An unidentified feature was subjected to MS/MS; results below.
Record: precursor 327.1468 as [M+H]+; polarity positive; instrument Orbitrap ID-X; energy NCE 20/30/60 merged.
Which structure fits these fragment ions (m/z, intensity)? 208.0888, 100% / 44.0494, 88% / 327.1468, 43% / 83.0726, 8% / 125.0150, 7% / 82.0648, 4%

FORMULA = C16H23ClN2O3
SMILES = COC(=O)NCCOC(c1cccc(Cl)c1)C1CCCNC1
